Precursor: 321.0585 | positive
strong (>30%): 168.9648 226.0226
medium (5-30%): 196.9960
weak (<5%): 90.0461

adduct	[M+H]+
formula	C15H17BrN2O
fragments	226.0226 C10H13BrN+, 196.9960 C9H10Br+, 168.9648 C7H6Br+, 90.0461 C7H6+
rdbe	8
smiles	CC(CNCc1ccc(Br)cc1)Oc1ccccn1
instrument	Orbitrap ID-X
collision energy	merged NCE 15/20/60
